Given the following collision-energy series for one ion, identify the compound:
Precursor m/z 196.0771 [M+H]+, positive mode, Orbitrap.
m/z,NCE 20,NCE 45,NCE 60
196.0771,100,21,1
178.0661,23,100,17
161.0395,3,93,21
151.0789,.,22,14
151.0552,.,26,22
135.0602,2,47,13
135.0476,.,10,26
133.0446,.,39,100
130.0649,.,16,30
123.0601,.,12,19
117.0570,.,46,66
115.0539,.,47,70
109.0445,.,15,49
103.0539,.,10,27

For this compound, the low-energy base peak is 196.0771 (C10H11FNO2+) and the high-energy base peak is 133.0446 (C9H6F+).
1. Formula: C10H10FNO2
2. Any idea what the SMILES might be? O=C(O)c1cc(F)cc2c1CNCC2
